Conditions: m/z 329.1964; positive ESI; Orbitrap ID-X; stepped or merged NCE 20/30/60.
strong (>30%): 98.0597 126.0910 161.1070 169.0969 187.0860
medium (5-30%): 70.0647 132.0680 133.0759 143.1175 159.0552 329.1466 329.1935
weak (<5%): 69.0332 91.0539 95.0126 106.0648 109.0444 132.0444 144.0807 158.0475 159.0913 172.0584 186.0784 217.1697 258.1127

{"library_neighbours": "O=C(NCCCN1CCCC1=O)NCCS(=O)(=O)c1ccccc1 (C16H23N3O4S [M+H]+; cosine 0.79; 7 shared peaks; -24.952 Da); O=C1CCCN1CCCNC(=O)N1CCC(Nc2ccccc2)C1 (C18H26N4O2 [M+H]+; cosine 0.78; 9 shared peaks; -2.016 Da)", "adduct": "[M+H]+", "neutral_mass": "328.1899", "formula": "C18H24N4O2", "precursor_ion": "C18H25N4O2+", "smiles": "CCn1cc(NC(=O)NCCCN2CCCC2=O)c2ccccc21"}
